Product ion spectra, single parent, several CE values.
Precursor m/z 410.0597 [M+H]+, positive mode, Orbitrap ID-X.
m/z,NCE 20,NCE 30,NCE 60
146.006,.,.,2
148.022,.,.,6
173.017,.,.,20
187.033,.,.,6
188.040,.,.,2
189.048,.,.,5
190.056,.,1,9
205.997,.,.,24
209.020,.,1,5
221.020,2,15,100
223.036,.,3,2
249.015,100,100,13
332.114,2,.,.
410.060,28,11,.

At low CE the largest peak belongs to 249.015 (C11H9N2OS2+); by high CE, 221.020 (C10H9N2S2+) is largest.
- Determine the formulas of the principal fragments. 249.015 C11H9N2OS2+, 221.020 C10H9N2S2+, 205.997 C9H6N2S2+, 173.017 C9H5N2S+
- Molecular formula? C18H14F3N3OS2
- Deduced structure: c12c(sc3ncnc(SCC(=O)Nc4cccc(C(F)(F)F)c4)c13)CCC2
